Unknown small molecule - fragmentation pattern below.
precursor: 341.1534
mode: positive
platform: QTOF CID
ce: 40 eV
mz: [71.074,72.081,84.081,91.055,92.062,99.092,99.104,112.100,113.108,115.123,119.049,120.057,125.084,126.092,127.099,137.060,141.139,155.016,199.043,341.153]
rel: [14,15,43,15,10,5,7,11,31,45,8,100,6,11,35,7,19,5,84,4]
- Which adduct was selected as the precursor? [M+H]+
- neutral_monoisotopic_mass: 340.1457
- Which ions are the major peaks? 199.043 C9H11O3S+; 141.139 C8H17N2+; 127.099 C7H13NO+; 120.057 C8H8O+; 115.123 C6H15N2+; 113.108 C6H13N2+; 91.055 C7H7+; 84.081 C5H10N+
- what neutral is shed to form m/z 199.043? C7H14N2O
- Elemental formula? C16H24N2O4S
- RDBE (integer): 6
- Annotated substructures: amide, tertiary amine, benzene ring, piperazine
- Report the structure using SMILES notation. c1cc(S(C)(=O)=O)ccc1OC(C)C(=O)N1CCN(CC)CC1
